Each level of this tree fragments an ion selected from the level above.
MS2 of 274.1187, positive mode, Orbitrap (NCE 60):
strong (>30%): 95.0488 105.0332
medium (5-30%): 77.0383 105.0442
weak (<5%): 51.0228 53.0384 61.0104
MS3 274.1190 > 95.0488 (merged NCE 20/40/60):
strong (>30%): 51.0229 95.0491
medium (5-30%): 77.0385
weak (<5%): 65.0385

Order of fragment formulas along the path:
C14H16N3O3+ -(C8H9N3O2)-> C6H7O+
1. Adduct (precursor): [M+H]+
2. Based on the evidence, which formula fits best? C14H15N3O3
3. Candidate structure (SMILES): O=C(c1ccccc1)N1CCC(c2n[nH]c(=O)o2)CC1
